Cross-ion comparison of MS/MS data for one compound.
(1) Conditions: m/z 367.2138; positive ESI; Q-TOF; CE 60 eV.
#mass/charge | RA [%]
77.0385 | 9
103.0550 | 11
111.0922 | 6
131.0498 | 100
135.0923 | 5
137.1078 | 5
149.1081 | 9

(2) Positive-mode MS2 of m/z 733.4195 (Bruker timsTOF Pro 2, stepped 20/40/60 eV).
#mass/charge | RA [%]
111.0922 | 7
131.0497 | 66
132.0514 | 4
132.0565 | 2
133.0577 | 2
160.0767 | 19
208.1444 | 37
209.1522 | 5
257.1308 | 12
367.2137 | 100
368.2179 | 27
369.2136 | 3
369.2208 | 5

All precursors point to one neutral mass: 366.2065 from 367.2138 as [M+H]+, 366.2061 from 733.4195 as [2M+H]+.
1. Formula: C21H26N4O2
2. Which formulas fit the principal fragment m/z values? from the [M+H]+ precursor, 149.1081 C9H13N2+; 131.0498 C9H7O+; 111.0922 C6H11N2+; 103.0550 C8H7+; 77.0385 C6H5+
3. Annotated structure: C1(c2c(C)nn(C)c2C)C(CNCc2cc3ccccc3o2)CC(=O)N1C
